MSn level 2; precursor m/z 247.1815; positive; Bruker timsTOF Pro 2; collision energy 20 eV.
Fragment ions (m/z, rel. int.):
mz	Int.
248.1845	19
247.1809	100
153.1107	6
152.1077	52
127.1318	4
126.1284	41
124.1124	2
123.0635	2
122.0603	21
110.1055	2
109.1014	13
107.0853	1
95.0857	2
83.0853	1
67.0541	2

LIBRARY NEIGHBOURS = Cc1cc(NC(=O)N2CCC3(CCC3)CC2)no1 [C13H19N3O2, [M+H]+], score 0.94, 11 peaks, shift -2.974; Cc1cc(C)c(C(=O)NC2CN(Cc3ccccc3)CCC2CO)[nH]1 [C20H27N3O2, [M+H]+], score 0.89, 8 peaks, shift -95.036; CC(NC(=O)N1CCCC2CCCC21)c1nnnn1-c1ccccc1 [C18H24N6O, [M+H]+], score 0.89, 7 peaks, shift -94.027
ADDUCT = [M+H]+
FORMULA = C15H22N2O
SMILES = Cc1cc(C)c(C(=O)N2CC3CCCCC3C2)[nH]1
